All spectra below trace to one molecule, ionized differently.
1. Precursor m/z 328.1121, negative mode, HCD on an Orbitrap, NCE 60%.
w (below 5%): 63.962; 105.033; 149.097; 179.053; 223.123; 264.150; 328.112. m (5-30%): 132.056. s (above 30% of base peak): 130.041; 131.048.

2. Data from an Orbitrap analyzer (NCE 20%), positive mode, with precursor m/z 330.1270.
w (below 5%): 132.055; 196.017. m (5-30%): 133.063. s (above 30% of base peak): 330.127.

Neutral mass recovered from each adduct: 329.1194 from 328.1121 as [M-H]-, 329.1197 from 330.1270 as [M+H]+.
1. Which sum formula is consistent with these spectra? C17H19N3O2S
2. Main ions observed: from the [M-H]- precursor, 132.056 C7H6N3-; 131.048 C7H5N3-; 130.041 C7H4N3-
3. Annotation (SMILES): Cc1cc(C)c(C)c(S(=O)(=O)Nc2ccn3nccc3c2)c1C
